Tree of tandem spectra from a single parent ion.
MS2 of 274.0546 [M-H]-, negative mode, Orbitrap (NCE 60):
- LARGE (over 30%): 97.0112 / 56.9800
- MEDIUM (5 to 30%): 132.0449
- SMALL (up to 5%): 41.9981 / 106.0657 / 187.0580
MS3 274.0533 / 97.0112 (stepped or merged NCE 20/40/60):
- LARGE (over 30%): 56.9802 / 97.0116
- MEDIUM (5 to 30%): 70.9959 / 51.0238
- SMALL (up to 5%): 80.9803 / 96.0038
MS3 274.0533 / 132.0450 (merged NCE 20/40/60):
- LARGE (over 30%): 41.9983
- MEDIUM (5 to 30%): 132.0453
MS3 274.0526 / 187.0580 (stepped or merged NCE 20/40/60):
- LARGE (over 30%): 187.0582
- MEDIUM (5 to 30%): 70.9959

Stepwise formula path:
C14H12NO3S-, minus C9H7NO3 gives C5H5S-
C14H12NO3S-, minus C6H6O2S gives C8H6NO-
{"formula": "C14H13NO3S", "smiles": "Cc1cc(NC(=O)c2cscc2C)ccc1C(=O)O"}
